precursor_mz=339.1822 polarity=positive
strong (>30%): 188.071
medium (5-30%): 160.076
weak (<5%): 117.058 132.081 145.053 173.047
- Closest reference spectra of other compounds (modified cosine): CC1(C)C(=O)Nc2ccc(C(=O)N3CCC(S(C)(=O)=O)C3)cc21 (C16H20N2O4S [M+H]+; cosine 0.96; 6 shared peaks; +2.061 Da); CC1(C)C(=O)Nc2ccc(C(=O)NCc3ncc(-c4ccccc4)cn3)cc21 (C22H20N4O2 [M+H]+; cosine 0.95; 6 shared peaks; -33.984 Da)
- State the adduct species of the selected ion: [M+H]+
- Elemental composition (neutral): C19H22N4O2
- Identify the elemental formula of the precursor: C19H23N4O2+
- Candidate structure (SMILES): C1(NCc2cc3ccccc3nc2O)CCCOC1c1cnn(C)c1
- Instrument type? Bruker timsTOF Pro 2
- Collision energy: 40 eV
- CCS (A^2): 184.9
